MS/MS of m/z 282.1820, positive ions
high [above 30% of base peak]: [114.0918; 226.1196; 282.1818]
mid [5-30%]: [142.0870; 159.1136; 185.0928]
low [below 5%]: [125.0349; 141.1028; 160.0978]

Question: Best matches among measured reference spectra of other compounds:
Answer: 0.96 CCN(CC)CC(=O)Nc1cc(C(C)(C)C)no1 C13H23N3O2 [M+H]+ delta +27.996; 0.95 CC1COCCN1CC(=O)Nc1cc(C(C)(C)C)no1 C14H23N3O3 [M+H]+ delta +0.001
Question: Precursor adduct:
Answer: [M+H]+
Question: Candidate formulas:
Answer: C14H23N3O3 (+2.8 ppm), C12H28NO4P (-3.1 ppm), C9H24ClN7O (+5.8 ppm), C12H20FN7 (-6.0 ppm), C11H27N3O3S (-9.2 ppm); 11 CHNOPSFCl formulas within 10 ppm
Question: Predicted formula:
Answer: C14H23N3O3
Question: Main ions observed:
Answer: 226.1196 C10H16N3O3+, 159.1136 C7H15N2O2+, 142.0870 C7H12NO2+, 114.0918 C6H12NO+
Question: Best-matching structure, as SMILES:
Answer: CC1CN(CC(=O)Nc2cc(C(C)(C)C)no2)CCO1
Question: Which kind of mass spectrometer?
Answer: Bruker timsTOF Pro 2
Question: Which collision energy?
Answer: 20 eV
Question: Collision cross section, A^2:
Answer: 176.0
